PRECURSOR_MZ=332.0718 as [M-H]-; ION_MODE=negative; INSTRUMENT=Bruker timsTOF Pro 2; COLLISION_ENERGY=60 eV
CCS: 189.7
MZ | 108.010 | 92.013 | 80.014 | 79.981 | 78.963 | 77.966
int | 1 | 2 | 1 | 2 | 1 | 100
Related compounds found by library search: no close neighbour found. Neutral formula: C15H15N3O4S. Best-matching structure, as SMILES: NS(=O)(=O)c1cc(-c2nc(CCCc3ccccc3)no2)co1.
